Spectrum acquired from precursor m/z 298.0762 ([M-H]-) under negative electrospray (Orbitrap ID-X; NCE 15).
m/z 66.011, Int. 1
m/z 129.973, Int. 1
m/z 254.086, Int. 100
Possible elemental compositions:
C13H17NO5S (+2.5 ppm), C11H19F2NO2S2 (+3.2 ppm), C9H16F2N3O4P (-3.9 ppm); 17 CHNOPSFCl formulas within 5 ppm
Neutral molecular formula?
C13H17NO5S
What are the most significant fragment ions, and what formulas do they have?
254.086 C12H16NO3S-
Which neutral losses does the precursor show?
CO2 (carbon dioxide) to 254.086
Any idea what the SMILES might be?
O=S(=O)(c1occc1C(=O)O)N(C1CC1)C(C)C1CC1
